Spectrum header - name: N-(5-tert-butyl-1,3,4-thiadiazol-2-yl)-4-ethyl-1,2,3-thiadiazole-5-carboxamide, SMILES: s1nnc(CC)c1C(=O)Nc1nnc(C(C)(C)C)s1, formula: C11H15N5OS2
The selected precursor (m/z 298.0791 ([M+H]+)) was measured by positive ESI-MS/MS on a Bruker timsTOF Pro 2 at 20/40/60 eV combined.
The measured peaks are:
30-100%:
115.033 [C4H7N2S+],184.055 [C7H10N3OS+],298.080 [C11H16N5OS2+]
5-30%:
127.992 [C3H2N3OS+],158.075 [C6H12N3S+],186.051,270.074
0-5%:
69.009,84.081,100.981,102.012 [C2H4N3S+],141.049 [C6H9N2S+]
Ion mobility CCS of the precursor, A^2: 170.7
